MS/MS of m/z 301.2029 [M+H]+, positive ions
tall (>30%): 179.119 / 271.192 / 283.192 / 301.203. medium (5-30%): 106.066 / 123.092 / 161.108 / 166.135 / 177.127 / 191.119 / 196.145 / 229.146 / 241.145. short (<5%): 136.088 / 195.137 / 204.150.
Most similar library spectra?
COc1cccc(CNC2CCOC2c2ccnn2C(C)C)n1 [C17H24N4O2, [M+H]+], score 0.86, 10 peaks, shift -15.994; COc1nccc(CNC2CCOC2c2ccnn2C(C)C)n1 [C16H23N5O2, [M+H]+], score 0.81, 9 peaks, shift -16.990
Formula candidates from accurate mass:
C17H24N4O (+2.0 ppm), C15H29N2O2P (-3.5 ppm), C12H24F4N4 (+6.4 ppm); 11 CHNOPSFCl formulas within 10 ppm
Top-ranked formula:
C17H24N4O
Fragmentation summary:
283.192 C17H23N4+; 271.192 C16H23N4+; 229.146 C13H17N4+; 179.119 C10H15N2O+; 106.066 C7H8N+
Proposed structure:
CC(NC1CCOC1c1ccnn1C(C)C)c1ccccn1
Proposed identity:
(2S,3S)-2-[1-(propan-2-yl)-1H-pyrazol-5-yl]-N-[1-(pyridin-2-yl)ethyl]oxolan-3-amine
MS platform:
Bruker timsTOF Pro 2
CE:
20 eV
CCS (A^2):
168.8
